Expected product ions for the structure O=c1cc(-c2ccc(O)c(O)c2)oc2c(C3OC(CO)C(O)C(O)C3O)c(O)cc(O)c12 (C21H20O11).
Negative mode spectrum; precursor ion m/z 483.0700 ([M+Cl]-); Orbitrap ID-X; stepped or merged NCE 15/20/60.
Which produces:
133.0291:51 284.0315:85 285.0393:49 297.0392:126 298.0470:83 299.0548:202 311.0549:31 327.0495:265 339.0494:22 357.0598:51 447.0914:999 483.0685:26
